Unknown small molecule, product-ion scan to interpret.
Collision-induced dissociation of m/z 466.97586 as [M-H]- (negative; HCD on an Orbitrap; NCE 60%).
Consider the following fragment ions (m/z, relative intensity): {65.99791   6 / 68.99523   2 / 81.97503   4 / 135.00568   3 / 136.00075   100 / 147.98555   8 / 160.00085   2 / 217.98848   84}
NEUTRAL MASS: 467.9828
PRECURSOR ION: C16H11ClF3N2O5S2-
FRAGMENTS: 65.99791 C3NO-
FORMULA: C16H12ClF3N2O5S2
RDBE: 10
GROUPS: methoxy; aniline nitrogen; sulfonamide; benzene ring; thiophene; trifluoromethyl; aryl chloride
NAME: N-(2-chloro-4,6-dimethoxyphenyl)-4-[5-(trifluoromethyl)-1,2-oxazol-3-yl]thiophene-2-sulfonamide
SMILES: COc1cc(Cl)c(NS(=O)(=O)c2cc(-c3cc(C(F)(F)F)on3)cs2)c(OC)c1
